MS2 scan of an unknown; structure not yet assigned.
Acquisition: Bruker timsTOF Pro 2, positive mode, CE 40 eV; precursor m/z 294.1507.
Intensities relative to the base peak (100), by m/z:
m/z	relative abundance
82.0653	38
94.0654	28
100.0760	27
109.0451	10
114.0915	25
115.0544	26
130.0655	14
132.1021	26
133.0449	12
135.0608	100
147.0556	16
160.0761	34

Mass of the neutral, [M+H]+ basis: 294.1507 - 1.0073 = 293.1434 Da
How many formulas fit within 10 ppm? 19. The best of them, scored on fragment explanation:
C16H20FNO3 +2.4 ppm, 96%
C14H17F2N5 -6.1 ppm, 78%
C19H19NO2 +6.3 ppm, 61%
Annotation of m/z 132.1021 as C6H14NO2+ requires C16H20FNO3; C14H17F2N5 cannot supply it.
Highest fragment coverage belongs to C16H20FNO3, which deviates by +2.4 ppm and has RDBE 7.
Product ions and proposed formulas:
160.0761 C10H10NO+, loss of C6H11FO2
135.0608 C9H8F+, loss of C7H13NO3
132.1021 C6H14NO2+, loss of C10H7FO
130.0655 C9H8N+, loss of C7H13FO3
115.0544 C9H7+, loss of C7H14FNO3
114.0915 C6H12NO+, loss of C10H9FO2
100.0760 C5H10NO+, loss of C11H11FO2
94.0654 C6H8N+, loss of C10H13FO3
82.0653 C5H8N+, loss of C11H13FO3
Possible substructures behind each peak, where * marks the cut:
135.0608 *CC=Cc1ccccc1F
132.1021 *N1CC(OC)CC1CO
115.0544 *CC=Cc1ccccc1*
114.0915 *CC1CC(OC)CN1*
Spectrum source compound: COC1CC(CO)N(C(=O)CC=Cc2ccccc2F)C1, C16H20FNO3.
